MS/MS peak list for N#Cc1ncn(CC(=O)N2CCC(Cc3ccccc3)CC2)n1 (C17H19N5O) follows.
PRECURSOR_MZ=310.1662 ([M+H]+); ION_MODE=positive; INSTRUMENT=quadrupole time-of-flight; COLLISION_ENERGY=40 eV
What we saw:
188.144 : 100 (C13H18N+)
174.128 : 80 (C12H16N+)
91.055 : 57 (C7H7+)
82.066 : 35 (C5H8N+)
129.070 : 21 (C10H9+)
131.086 : 20 (C10H11+)
117.070 : 19 (C9H9+)
96.081 : 18 (C6H10N+)
Collision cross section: 184.5
